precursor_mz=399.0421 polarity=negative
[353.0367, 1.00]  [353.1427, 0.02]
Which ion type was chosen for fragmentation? [M+HCOO]-. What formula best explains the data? C15H15ClN2O4S. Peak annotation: 353.0367 C15H14ClN2O4S-. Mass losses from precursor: CH2O2 (formic acid from the adduct) to 353.0367. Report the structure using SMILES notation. CN(Cc1ccco1)S(=O)(=O)c1cc2c(cc1Cl)CCC(=O)N2. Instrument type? Orbitrap ID-X. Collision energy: 20% (normalized).
